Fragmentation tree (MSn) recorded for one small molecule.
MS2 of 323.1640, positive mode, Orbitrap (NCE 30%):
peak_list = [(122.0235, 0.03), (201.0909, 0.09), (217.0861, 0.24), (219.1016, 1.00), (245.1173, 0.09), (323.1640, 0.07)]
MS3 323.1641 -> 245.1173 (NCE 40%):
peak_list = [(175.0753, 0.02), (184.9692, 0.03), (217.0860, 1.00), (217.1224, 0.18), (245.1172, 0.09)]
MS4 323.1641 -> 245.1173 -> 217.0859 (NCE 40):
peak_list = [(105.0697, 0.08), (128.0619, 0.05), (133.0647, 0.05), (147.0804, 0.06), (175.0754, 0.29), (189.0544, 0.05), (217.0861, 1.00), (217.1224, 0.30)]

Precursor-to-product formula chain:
C21H23O3+ -(C6H6)-> C15H17O3+ -(C2H4)-> C13H13O3+
Adduct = [M+H]+
Formula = C21H22O3
Smiles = O=C1CCCC2=C1C(CCc1ccccc1)C1=C(CCCC1=O)O2
